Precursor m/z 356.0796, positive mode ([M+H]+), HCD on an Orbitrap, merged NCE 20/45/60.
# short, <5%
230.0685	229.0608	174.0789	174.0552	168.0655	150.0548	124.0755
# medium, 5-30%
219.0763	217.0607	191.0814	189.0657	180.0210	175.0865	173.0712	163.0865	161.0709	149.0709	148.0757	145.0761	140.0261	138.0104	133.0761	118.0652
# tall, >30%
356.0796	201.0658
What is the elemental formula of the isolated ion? C18H15ClN3O3+
For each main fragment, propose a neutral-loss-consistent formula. 217.0607 C11H9N2O3+, 201.0658 C11H9N2O2+, 189.0657 C10H9N2O2+, 175.0865 C10H11N2O+, 161.0709 C9H9N2O+, 149.0709 C8H9N2O+, 140.0261 C7H7ClN+, 118.0652 C8H8N+
Can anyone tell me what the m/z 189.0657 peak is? C10H9N2O2+
What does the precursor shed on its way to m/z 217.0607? C7H6ClN
Provide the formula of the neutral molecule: C18H14ClN3O3
Groups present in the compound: lactam, benzene ring, pyridine, furan, aryl chloride
SMILES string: Cc1cc(C)c2c3c(oc2n1)C(=O)N(c1cccc(Cl)c1)CC(=O)N3
What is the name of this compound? 4-(3-chlorophenyl)-8,10-dimethyl-3,4-dihydro-1H-pyrido[3',2':4,5]furo[3,2-e][1,4]diazepine-2,5-dione
